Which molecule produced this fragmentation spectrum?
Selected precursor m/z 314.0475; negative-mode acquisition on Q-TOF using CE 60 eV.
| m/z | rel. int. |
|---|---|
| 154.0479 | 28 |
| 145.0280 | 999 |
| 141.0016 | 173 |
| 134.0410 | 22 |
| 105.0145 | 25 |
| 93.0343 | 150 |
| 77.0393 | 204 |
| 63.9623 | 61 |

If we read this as [M-H]-, the neutral should be 314.0475 + 1.0073 = 315.0548 Da.
Against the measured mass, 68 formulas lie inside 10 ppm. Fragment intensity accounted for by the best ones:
C9H10FN7O3S -0.7 ppm, 100%
C14H12F3NO2S +2.2 ppm, 100%
C12H9N7O2S +3.0 ppm, 100%
C8H17N3O6S2 -3.5 ppm, 100%
Fragments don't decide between C14H12F3NO2S and C12H9N7O2S here. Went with C14H12F3NO2S (+2.2 ppm, RDBE 8).
Which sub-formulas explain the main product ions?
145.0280 C7H4F3-, loss of C7H7NO2S
141.0016 C6H5O2S-, loss of C8H6F3N
77.0393 C6H5-, loss of C8H6F3NO2S
63.9623 O2S-, loss of C14H11F3N
Q: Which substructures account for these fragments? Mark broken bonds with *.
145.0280 *c1ccc(C(F)(F)F)cc1
141.0016 *S(=O)(=O)c1ccccc1
77.0393 *c1ccccc1
Confirmed: O=S(=O)(NCc1ccc(C(F)(F)F)cc1)c1ccccc1 (C14H12F3NO2S).
